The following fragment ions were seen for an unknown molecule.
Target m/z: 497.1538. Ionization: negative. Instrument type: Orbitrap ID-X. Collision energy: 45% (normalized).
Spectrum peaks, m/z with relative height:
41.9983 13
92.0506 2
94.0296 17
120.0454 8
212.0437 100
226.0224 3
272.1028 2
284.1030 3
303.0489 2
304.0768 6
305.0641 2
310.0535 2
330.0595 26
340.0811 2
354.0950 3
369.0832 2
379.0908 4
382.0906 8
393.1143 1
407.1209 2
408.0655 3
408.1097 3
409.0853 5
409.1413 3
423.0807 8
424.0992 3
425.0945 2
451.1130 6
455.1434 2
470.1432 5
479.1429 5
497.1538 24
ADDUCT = [M-H]-
FORMULA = C24H21F3N6O3
SMILES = CCOCCn1cc(C(=O)Nc2ccc(-n3nc(-c4cccnc4)cc3C(F)(F)F)cn2)ccc1=O
